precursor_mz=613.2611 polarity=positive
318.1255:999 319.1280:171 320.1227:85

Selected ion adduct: [2M+Na]+. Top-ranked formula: C14H21N3O2S. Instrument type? Bruker timsTOF Pro 2. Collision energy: 20 eV. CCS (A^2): 246.8.
